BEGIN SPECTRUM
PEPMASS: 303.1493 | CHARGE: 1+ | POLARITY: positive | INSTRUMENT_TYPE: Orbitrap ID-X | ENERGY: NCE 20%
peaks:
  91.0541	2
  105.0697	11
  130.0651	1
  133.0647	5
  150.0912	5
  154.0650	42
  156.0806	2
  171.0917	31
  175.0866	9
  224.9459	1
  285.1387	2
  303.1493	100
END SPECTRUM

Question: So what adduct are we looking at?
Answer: [M+H]+
Question: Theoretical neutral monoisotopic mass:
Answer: 302.1419
Question: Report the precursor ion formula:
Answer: C20H19N2O+
Question: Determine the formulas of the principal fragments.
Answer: 175.0866 C10H11N2O+; 171.0917 C11H11N2+; 154.0650 C11H8N+; 150.0912 C9H12NO+; 105.0697 C8H9+
Question: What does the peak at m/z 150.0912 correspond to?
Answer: C9H12NO+
Question: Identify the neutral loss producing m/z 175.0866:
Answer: C10H8
Question: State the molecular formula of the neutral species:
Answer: C20H18N2O
Question: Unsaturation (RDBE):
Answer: 13
Question: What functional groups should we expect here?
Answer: amide, benzene ring
Question: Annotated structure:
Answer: c1ccccc1CCC(=O)NN=Cc1cccc2ccccc12
